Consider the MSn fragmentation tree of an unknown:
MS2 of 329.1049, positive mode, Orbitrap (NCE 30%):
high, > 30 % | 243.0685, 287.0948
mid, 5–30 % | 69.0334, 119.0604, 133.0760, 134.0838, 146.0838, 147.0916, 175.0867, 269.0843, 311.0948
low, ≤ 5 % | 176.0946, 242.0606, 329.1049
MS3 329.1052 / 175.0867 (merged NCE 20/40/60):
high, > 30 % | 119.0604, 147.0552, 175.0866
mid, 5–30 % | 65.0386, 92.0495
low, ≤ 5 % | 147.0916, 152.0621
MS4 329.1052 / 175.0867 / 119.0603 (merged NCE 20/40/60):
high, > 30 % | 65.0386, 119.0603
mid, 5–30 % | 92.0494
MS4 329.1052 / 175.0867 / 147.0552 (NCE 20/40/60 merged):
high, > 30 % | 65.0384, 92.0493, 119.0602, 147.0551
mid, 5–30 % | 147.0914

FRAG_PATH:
C18H18ClN2O2+, minus C8H7ClO gives C10H11N2O+, minus C3H4O gives C7H7N2+
C18H18ClN2O2+, minus C8H7ClO gives C10H11N2O+, minus C2H4 gives C8H7N2O+
- Which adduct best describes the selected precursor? [M+H]+
- Which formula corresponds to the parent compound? C18H17ClN2O2
- Annotation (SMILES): N1(C(=O)Cc2ccc(Cl)cc2)c2ccccc2NC(=O)CC1C
